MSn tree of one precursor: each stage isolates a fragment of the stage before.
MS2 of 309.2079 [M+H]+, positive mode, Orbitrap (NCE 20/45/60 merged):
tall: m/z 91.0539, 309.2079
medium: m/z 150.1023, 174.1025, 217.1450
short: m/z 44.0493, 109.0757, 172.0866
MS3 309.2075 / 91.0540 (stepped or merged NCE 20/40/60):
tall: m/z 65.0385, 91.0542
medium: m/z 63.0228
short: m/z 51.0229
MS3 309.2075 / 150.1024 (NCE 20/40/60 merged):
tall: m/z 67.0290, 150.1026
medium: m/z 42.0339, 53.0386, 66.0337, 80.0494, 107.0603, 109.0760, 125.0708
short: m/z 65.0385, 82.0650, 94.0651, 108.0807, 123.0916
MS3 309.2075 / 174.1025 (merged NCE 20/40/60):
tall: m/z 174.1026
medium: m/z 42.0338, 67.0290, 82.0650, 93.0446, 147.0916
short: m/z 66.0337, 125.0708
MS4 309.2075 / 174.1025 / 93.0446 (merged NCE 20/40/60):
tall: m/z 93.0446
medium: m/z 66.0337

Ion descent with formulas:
C19H25N4+, minus C12H18N4 gives C7H7+
C19H25N4+, minus C11H13N gives C8H12N3+
C19H25N4+, minus C9H13N gives C10H12N3+, minus C5H7N gives C5H5N2+
Neutral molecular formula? C19H24N4. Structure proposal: Cc1cc(C)nc(N2CC3CN(Cc4ccccc4)CC3C2)n1.
